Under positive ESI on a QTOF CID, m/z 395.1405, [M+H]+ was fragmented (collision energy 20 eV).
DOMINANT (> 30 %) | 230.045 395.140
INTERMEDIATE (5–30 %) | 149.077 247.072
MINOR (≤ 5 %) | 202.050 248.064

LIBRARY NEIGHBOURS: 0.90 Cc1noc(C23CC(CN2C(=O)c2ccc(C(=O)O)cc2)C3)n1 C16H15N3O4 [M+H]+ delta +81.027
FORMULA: C22H19FN2O4
PRECURSOR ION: C22H20FN2O4+
FRAGMENTS: 247.072 C12H11N2O4+; 230.045 C12H8NO4+; 149.077 C10H10F+
SMILES: O=C(NC1CC(c2ccccc2F)C1)c1ncoc1-c1ccc2c(c1)OCCO2
